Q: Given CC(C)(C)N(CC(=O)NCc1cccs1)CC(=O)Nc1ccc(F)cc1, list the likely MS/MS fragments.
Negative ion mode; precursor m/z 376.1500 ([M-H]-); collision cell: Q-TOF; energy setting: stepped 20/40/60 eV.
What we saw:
{"ms2": [[90.035, 3, "C6H4N-"], [110.041, 100, "C6H5FN-"], [111.020, 6], [207.024, 5, "C9H7N2O2S-"], [208.032, 18], [265.102, 34, "C13H17N2O2S-"], [376.150, 13, "C19H23FN3O2S-"]]}
